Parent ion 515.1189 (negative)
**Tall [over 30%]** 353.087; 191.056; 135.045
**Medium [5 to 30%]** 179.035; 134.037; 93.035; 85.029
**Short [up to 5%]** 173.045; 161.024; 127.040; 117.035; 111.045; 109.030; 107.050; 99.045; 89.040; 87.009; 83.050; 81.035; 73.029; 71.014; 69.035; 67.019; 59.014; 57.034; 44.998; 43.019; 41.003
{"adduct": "[M-H]-", "candidate_formulas": "C28H14F2N8O (+0.6 ppm), C25H24O12 (-1.2 ppm), C18H27ClF6N2O4S (-4.4 ppm); 283 CHNOPSFCl formulas within 5 ppm", "formula": "C25H24O12", "fragments": "353.087 C16H17O9-, 191.056 C7H11O6-, 135.045 C8H7O2-", "neutral_losses": "C9H6O3 (a caffeoyl unit) to 353.087", "class": "Organic oxygen compounds > Organooxygen compounds > Alcohols and polyols", "smiles": "c1cc(O)c(O)cc1C=CC(=O)OC1CC(O)(C(=O)O)CC(OC(=O)C=Cc2ccc(O)c(O)c2)C1O", "name": "Dicaffeoylquinic acid", "reported_from": "Ipomoea batatas, Solidago canadensis and others", "instrument": "Orbitrap ID-X, MSn scans merged into one pseudo-MS2", "collision_energy": "stepped or merged NCE 15/20/30/40/60"}
